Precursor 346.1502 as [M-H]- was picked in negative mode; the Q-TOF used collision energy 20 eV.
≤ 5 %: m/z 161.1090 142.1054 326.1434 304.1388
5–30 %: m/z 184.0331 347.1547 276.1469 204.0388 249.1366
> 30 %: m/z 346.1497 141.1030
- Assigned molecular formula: C14H20F3N5O2
- Structure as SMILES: CC(=O)N1CCCN(C(=O)NC(c2cnn(C)c2)C(F)(F)F)CC1
